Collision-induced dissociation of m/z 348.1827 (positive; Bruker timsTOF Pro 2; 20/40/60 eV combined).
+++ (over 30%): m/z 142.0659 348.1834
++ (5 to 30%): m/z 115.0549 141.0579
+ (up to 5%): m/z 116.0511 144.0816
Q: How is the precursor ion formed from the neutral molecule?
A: [M+H]+
Q: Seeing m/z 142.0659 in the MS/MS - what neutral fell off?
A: C10H14N4O
Q: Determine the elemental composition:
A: C20H21N5O
Q: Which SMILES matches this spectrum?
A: Cc1cnc(C(=O)N2CCN(Cc3cccc4cccnc34)CC2)cn1
